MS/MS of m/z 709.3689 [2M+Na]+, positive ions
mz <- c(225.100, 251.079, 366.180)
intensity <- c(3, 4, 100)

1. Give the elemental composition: C19H25N3O3
2. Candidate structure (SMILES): Cc1ccc(-c2nc(CCNC(=O)NC3CCC(O)CC3)co2)cc1
3. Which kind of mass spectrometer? Bruker timsTOF Pro 2
4. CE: 60 eV
5. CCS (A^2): 262.6
